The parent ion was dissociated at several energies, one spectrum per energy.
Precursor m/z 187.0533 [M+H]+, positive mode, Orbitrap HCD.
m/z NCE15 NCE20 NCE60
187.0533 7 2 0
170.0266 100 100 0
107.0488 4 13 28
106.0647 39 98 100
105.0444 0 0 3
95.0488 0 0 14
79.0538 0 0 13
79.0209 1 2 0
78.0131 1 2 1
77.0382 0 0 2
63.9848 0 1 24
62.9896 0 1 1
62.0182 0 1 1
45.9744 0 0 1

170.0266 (C7H8NO2S+) rules the low-energy spectrum, and 106.0647 (C7H8N+) rules the high-energy one.
Formula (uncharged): C7H10N2O2S. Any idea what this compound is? mafenide. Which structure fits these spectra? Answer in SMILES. NCc1ccc(S(N)(=O)=O)cc1.
